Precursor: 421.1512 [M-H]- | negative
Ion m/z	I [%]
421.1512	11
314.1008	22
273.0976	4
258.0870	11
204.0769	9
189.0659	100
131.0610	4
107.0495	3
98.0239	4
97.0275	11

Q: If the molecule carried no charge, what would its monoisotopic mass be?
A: 422.1590
Q: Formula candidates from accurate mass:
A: C25H27ClN2S (+0.3 ppm), C11H26F3N8O2PS (-1.0 ppm), C22H22N4O5 (-1.3 ppm), C12H26ClF3N8OS (-1.5 ppm), C15H27N4O8P (+4.3 ppm); 91 CHNOPSFCl formulas within 5 ppm
Q: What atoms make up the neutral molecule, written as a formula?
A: C22H22N4O5
Q: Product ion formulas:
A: 273.0976 C13H13N4O3-, 258.0870 C13H12N3O3-, 204.0769 C10H10N3O2-, 107.0495 C7H7O-, 97.0275 C3H3N3O-
Q: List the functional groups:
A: amide, lactam, methoxy, benzene ring
Q: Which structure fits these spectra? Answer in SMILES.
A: COc1ccc(N2CC(c3nnc(NC(=O)COc4ccc(C)cc4)o3)CC2=O)cc1
Q: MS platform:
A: Orbitrap ID-X
Q: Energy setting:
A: NCE 30%
